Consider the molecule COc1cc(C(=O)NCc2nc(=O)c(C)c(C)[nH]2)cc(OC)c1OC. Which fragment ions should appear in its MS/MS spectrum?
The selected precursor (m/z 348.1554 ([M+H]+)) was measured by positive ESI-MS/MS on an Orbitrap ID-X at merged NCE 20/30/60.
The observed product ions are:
strong (>30%): 195.0651
medium (5-30%): 79.0540 124.0516 139.0751 152.0465 167.0702 348.1552
weak (<5%): 81.0333 81.0696 95.0489 96.0568 109.0646 122.0360
